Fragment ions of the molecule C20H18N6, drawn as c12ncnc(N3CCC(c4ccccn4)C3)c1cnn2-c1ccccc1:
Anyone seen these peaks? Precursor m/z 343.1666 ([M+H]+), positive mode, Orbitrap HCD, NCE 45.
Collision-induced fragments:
117.0573; 14.1 | 120.0807; 14.4 |
132.0807; 100.0 | 224.0934; 14.0 |
343.1667; 3.7
